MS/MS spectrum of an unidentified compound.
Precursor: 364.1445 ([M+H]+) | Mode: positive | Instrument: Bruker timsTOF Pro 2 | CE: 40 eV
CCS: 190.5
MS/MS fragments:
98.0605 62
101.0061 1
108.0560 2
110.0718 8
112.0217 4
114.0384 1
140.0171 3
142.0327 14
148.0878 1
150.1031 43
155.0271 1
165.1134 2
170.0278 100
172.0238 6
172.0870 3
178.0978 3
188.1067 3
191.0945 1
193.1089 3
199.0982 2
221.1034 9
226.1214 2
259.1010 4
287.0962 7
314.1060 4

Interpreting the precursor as [M+H]+ gives M = 364.1445 - 1.0073, i.e. 363.1372 Da.
85 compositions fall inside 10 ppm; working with C16H21N5O3S (+2.0 ppm; RDBE 9).
Fragment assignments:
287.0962 C14H15N4OS+, loss of C2H7NO2
221.1034 C10H13N4O2+, loss of C6H9NOS
170.0278 C7H8NO2S+, loss of C9H14N4O
150.1031 C8H12N3+, loss of C8H10N2O3S
142.0327 C6H8NOS+, loss of C10H14N4O2
110.0718 C5H8N3+, loss of C11H14N2O3S
98.0605 C5H8NO+, loss of C11H14N4O2S
Suggested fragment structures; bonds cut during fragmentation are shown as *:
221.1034 *C(=O)NC1CCCN(c2ccn(C)n2)C1=O
170.0278 *C(=O)c1sc(COC)nc1C
142.0327 *c1sc(COC)nc1C
110.0718 *CN(*)c1ccn(C)n1
The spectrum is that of 2-(methoxymethyl)-4-methyl-N-[1-(1-methyl-1H-pyrazol-3-yl)-2-oxopiperidin-3-yl]-1,3-thiazole-5-carboxamide, C16H21N5O3S, SMILES c1(C)nc(COC)sc1C(=O)NC1CCCN(c2ccn(C)n2)C1=O.
